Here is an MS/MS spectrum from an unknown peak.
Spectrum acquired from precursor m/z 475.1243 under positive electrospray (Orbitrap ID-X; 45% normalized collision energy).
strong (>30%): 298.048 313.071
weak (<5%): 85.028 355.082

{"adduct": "[M+H]+", "neutral_losses": "C6H10O5 (an anhydrohexose) to 313.071", "formula": "C23H22O11", "rdbe": "13", "class": "Isoflavonoids / Isoflavonoid O-glycosides", "groups": "alcohol; methoxy; glycoside; benzene ring", "smiles": "COc1c2c(cc3occ(-c4ccc(OC5OC(CO)C(O)C(O)C5O)cc4)c(=O)c13)OCO2", "name": "5-Methoxy-4'-(beta-D-glucopyranosyloxy)-6,7-(methylenedioxy)isoflavone"}
